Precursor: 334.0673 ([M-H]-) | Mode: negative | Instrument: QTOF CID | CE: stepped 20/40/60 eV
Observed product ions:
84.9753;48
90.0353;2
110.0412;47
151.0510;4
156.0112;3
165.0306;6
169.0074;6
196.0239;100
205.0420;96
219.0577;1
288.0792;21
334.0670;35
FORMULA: C15H14FN3O3S
SMILES: n1oc(C(=O)N2CSCC2C(=O)Nc2cccc(F)c2)cc1C
